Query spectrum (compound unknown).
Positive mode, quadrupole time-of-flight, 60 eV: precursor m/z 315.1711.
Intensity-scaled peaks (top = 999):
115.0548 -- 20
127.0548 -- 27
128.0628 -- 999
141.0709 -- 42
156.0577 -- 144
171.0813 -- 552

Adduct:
[M+H]+
Give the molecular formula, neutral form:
C18H22N2O3
Which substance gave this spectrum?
(2S,4S)-4-methoxy-1-[(6-methoxynaphthalen-2-yl)methyl]pyrrolidine-2-carboxamide
Annotation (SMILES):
COc1ccc2cc(CN3CC(OC)CC3C(N)=O)ccc2c1
